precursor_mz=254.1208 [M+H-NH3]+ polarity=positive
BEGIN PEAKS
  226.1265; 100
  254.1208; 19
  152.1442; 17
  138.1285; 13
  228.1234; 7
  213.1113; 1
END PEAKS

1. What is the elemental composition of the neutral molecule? C13H22N2O2S
2. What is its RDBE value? 4
3. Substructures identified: amide, thioether, piperidine
4. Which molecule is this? 2-{[2-(decahydroisoquinolin-2-yl)-2-oxoethyl]sulfanyl}acetamide
5. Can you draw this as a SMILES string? NC(=O)CSCC(=O)N1CCC2CCCCC2C1
6. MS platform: Bruker timsTOF Pro 2
7. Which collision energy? 20 eV
8. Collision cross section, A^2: 156.5
